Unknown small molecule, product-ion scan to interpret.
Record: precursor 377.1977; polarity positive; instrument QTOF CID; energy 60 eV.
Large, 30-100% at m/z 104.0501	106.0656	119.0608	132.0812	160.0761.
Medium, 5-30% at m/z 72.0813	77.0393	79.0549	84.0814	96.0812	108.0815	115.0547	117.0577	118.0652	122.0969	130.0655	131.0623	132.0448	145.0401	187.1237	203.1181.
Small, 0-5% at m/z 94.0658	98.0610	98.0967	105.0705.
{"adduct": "[M+H]+", "formula": "C22H24N4O2", "smiles": "CCN(C(=O)CCn1cnc2ccccc21)C1CCN(c2ccccc2)C1=O", "name": "3-(1H-1,3-benzodiazol-1-yl)-N-ethyl-N-(2-oxo-1-phenylpyrrolidin-3-yl)propanamide"}
